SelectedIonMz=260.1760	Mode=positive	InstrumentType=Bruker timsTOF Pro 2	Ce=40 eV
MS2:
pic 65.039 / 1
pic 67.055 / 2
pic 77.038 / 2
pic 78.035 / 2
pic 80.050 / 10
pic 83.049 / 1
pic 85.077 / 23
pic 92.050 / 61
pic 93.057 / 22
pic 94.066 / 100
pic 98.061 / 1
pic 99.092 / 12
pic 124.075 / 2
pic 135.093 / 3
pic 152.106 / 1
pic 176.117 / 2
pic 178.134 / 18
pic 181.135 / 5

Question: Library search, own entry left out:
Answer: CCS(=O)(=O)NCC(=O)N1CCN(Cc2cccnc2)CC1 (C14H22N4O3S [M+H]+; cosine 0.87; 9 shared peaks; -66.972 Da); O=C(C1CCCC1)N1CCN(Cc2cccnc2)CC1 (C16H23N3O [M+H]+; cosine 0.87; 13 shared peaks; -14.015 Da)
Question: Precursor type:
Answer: [M+H]+
Question: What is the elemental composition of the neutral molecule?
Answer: C15H21N3O
Question: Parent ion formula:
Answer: C15H22N3O+
Question: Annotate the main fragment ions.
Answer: 181.135 C10H17N2O+; 178.134 C10H16N3+; 99.092 C5H11N2+; 94.066 C6H8N+; 93.057 C6H7N+; 92.050 C6H6N+; 85.077 C4H9N2+; 80.050 C5H6N+
Question: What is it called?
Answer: 1-cyclobutanecarbonyl-4-[(pyridin-3-yl)methyl]piperazine
Question: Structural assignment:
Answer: O=C(C1CCC1)N1CCN(Cc2cccnc2)CC1
